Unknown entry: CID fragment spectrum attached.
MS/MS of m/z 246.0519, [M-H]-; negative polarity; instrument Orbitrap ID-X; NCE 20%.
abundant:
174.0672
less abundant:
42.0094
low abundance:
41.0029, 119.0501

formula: C11H9N3O4
smiles: OC(=CC(=O)C(=O)O)c1cccc(CN=[N+]=[N-])c1
name: HIV-1 Integrase Inhibitor
